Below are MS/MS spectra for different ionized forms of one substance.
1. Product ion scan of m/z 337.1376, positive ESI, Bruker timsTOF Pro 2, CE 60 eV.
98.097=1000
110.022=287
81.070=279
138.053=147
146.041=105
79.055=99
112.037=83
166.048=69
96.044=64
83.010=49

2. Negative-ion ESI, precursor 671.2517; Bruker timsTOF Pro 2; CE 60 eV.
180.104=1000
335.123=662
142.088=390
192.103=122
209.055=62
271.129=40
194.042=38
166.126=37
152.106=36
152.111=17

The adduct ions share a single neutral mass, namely 336.1303 from 337.1376 as [M+H]+; 336.1295 from 671.2517 as [2M-H]-.
formula	C14H19F3N2O4
fragments	from the [M+H]+ precursor, 146.041 C6H6F2NO+, 138.053 C5H7F3N+, 110.022 C3H3F3N+, 98.097 C6H12N+, 81.070 C6H9+
smiles	O=C(NC1(C(=O)O)CCCCC1)C1CC(=O)N(CC(F)(F)F)C1
